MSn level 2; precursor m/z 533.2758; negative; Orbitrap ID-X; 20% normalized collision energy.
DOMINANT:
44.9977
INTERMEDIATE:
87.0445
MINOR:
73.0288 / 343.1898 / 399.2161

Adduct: [M+HCOO]-
Formula: C28H40O7
Precursor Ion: C29H41O9-
Class: Lipids and lipid-like molecules > Steroids and steroid derivatives > Pregnane steroids
Name: Hydrocortisone buteprate
Smiles: CCCC(=O)OC1(C(=O)COC(=O)CC)CCC2C3CCC4=CC(=O)CCC4(C)C3C(O)CC21C
